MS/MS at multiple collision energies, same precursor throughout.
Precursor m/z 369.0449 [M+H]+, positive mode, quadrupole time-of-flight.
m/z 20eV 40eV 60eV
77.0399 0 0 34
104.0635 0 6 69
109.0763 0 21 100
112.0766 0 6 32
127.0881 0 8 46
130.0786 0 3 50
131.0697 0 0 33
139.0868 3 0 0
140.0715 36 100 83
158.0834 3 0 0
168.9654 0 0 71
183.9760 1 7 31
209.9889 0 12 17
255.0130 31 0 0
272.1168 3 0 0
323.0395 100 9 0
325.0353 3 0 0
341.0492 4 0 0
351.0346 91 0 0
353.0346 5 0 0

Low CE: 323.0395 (C14H16BrN2O2+) most intense. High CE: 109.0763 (C6H9N2+) most intense.
1. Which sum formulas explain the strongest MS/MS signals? 351.0346 C15H16BrN2O3+, 323.0395 C14H16BrN2O2+, 255.0130 C10H12BrN2O+, 183.9760 C7H7BrN+, 168.9654 C7H6Br+, 140.0715 C7H10NO2+, 127.0881 C6H11N2O+, 112.0766 C6H10NO+
2. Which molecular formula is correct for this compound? C15H17BrN2O4
3. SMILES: O=C(O)CCCC(=O)N1CCNC(=O)C1c1ccc(Br)cc1
